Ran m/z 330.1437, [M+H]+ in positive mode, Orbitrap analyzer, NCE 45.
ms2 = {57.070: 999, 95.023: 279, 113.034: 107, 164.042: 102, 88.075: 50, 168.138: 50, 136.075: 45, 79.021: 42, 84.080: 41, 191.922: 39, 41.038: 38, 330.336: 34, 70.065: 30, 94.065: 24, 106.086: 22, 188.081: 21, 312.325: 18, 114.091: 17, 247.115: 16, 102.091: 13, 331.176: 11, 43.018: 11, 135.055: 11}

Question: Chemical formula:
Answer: C17H19N3O4
Question: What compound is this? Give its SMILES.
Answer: CC(=O)c1ccc(NC(=O)c2ccn(C(=O)OCC(C)C)n2)cc1
